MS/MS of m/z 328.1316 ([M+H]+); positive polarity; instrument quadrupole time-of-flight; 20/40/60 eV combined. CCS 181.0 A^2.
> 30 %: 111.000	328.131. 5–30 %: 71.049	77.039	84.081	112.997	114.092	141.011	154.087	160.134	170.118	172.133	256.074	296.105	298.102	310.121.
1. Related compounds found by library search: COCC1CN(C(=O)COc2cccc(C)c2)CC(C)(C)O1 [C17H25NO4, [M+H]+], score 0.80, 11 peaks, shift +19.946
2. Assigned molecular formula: C16H22ClNO4
3. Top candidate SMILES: COCC1CN(C(=O)COc2cccc(Cl)c2)CC(C)(C)O1
